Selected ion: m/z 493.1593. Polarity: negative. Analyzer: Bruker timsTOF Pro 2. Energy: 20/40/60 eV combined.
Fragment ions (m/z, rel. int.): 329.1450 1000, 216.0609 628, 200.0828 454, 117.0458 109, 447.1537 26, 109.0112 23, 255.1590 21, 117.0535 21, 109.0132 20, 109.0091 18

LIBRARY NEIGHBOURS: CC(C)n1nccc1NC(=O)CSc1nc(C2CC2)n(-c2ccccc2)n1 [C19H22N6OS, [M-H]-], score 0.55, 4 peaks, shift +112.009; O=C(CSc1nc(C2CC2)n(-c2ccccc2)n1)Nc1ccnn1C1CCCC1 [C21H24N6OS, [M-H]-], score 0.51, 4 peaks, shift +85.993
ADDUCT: [M+HCOO]-
FORMULA: C21H28N4O3S2
FRAGMENTS: 329.1450 C17H21N4OS-; 216.0609 C11H10N3S-
SMILES: CC(C)CN(C(=O)CSc1nc(C2CC2)n(-c2ccccc2)n1)C1CCS(=O)(=O)C1
